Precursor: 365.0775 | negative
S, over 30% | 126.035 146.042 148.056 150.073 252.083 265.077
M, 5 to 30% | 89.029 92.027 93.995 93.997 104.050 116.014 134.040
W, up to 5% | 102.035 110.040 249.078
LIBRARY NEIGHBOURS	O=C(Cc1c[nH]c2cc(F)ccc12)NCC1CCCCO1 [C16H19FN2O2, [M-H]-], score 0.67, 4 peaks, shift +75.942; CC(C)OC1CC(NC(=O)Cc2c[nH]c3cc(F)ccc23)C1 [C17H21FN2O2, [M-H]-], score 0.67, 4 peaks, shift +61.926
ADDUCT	[M-H]-
FORMULA	C17H16F2N2O3S
SMILES	CNS(=O)(=O)c1cc(C(=O)N2CCCc3cc(F)ccc32)ccc1F
INSTRUMENT	Bruker timsTOF Pro 2
COLLISION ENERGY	60 eV
CCS	183.3
